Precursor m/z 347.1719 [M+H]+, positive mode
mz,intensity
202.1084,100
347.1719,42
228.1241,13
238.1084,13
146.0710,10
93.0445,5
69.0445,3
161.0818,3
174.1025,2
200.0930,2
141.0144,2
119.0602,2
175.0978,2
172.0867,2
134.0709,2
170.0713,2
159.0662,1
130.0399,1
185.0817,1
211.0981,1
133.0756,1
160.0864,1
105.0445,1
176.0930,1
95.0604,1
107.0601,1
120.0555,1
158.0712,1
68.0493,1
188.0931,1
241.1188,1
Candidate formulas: C9H24ClFN8O3 (+0.7 ppm), C11H28Cl2N6O2 (-1.3 ppm), C14H23FN4O5 (-1.8 ppm), C18H18N8 (-2.4 ppm), C13H26F3N2O3P (+3.8 ppm); 26 CHNOPSFCl formulas within 5 ppm
Top-ranked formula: C18H18N8
Precursor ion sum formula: C18H19N8+
The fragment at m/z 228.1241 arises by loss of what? C6H5N3
rdbe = 14
Give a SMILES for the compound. c1c(N2CCN(c3cnccc3C#N)CC2)nc(C)nc1-n1cccn1
Which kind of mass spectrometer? Orbitrap ID-X
Collision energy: NCE 45
